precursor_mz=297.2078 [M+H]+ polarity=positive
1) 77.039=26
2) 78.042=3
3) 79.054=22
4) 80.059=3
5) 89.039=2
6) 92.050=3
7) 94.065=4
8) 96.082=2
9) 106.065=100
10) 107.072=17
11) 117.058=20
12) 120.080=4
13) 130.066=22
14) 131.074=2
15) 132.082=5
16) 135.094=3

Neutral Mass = 296.2001
Formula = C18H24N4
Fragments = 132.082 C9H10N+, 130.066 C9H8N+, 120.080 C8H10N+, 117.058 C8H7N+, 106.065 C7H8N+, 94.065 C6H8N+, 79.054 C6H7+, 77.039 C6H5+
Rdbe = 9
Groups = secondary amine, tertiary amine, pyridine, pyrrolidine
Smiles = Cc1ccc(CNCC2CCN(C)C2c2cccnc2)nc1
Instrument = Bruker timsTOF Pro 2
Collision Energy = 60 eV
Ccs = 169.1
